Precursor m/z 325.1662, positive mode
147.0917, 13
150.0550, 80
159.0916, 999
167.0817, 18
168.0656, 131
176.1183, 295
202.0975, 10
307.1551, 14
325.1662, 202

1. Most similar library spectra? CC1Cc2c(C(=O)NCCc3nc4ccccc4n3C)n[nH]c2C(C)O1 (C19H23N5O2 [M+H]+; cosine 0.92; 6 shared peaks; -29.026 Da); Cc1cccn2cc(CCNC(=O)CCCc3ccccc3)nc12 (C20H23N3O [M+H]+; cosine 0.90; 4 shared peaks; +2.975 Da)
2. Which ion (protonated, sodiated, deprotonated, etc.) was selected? [M+H]+
3. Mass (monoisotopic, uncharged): 324.1586
4. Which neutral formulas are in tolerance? C18H20N4O2 (+0.9 ppm), C12H26Cl2N6 (-2.1 ppm), C17H25ClN2O2 (-4.7 ppm); 17 CHNOPSFCl formulas within 5 ppm
5. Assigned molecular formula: C18H20N4O2
6. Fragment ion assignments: 176.1183 C10H14N3+, 159.0916 C10H11N2+, 150.0550 C8H8NO2+
7. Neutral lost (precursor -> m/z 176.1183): C8H7NO2
8. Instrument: Orbitrap ID-X
9. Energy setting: 30% (normalized)
